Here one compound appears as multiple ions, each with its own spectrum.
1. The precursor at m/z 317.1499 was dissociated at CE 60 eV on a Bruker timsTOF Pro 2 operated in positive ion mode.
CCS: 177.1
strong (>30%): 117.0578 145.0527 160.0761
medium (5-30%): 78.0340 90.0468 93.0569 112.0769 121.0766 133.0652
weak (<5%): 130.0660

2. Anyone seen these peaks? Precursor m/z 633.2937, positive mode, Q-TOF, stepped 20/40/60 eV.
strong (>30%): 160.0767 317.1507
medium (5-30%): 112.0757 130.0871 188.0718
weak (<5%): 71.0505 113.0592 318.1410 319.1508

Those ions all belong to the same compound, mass 316.1426 from 317.1499 as [M+H]+, 316.1432 from 633.2937 as [2M+H]+.
Which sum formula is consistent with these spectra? C17H20N2O4. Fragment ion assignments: from the [2M+H]+ precursor, 317.1507 C17H21N2O4+, 188.0718 C11H10NO2+, 160.0767 C10H10NO+, 130.0871 C6H12NO2+, 112.0757 C6H10NO+. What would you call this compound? 2-{3-[2-(5-methoxy-1H-indol-3-yl)acetamido]cyclobutyl}acetic acid. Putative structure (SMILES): COc1ccc2[nH]cc(CC(=O)NC3CC(CC(=O)O)C3)c2c1.
